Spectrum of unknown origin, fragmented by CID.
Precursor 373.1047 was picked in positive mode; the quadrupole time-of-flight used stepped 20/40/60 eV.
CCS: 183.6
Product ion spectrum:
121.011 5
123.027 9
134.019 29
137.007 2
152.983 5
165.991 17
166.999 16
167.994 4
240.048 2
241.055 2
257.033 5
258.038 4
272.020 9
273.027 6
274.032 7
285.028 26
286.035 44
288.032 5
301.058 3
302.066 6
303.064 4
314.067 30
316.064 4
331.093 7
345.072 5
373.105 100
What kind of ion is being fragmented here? [M+H]+. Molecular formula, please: C19H20N2O2S2. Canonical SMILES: CCOc1ccccc1-c1nc(-c2ccc(CCNC(C)=O)s2)cs1.
